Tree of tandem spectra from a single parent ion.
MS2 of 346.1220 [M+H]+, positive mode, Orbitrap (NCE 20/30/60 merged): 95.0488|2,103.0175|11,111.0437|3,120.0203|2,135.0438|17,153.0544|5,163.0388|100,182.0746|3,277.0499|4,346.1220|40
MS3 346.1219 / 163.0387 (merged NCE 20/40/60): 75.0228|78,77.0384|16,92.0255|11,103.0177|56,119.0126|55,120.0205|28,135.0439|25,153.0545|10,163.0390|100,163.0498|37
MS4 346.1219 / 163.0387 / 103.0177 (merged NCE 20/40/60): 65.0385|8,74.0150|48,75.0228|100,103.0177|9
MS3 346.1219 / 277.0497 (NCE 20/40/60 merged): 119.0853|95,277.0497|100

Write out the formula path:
C17H20N3O3S+, minus C8H13N3S gives C9H7O3+, minus C2H4O2 gives C7H3O+
Assigned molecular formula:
C17H19N3O3S
Elucidated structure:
COC(=O)c1ccc(C(=O)N2CCC(c3nnc(C)s3)CC2)cc1
